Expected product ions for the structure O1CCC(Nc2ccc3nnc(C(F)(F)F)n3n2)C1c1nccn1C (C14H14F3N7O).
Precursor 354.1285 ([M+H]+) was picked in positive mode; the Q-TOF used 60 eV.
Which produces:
Product m/z: 240.050, 226.110, 208.043, 196.044, 151.087, 133.077, 123.092, 123.056, 121.077, 119.061, 109.076, 107.061, 106.053, 95.061, 83.061, 81.045
int: 18, 18, 21, 27, 36, 42, 100, 41, 64, 18, 40, 47, 18, 60, 24, 17
ion: C9H5F3N5+, -, C8H4F2N5+, -, C8H11N2O+, -, C7H11N2+, C6H7N2O+, C7H9N2+, C7H7N2+, C6H9N2+, C6H7N2+, -, C5H7N2+, C4H7N2+, C4H5N2+
